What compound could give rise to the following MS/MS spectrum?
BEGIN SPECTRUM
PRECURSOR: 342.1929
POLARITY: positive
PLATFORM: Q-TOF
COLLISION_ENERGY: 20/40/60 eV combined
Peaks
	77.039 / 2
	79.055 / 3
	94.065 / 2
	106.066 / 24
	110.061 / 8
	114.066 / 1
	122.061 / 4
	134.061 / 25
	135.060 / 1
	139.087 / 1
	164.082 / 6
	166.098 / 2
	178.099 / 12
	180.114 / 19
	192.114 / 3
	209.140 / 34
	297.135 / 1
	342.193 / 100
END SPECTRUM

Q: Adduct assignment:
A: [M+H]+
Q: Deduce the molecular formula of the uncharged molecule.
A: C18H23N5O2
Q: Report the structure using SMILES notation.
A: Cc1ccncc1CC(=O)N1CCC(c2cc(O)nc(N(C)C)n2)C1
